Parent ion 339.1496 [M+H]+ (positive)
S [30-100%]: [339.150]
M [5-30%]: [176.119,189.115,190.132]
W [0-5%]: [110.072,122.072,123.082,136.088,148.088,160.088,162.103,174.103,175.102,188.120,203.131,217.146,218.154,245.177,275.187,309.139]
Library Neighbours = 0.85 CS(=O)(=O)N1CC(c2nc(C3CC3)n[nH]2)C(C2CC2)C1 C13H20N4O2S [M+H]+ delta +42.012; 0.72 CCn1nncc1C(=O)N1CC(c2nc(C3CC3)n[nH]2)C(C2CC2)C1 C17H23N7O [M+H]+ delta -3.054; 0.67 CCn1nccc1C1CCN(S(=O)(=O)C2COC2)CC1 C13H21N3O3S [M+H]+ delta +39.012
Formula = C15H22N4O3S
Rdbe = 7
Smiles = O=S(=O)(C1COC1)N1CC(c2nc(C3CC3)n[nH]2)C(C2CC2)C1
Instrument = Bruker timsTOF Pro 2
Collision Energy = stepped 20/40/60 eV
Ccs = 178.4
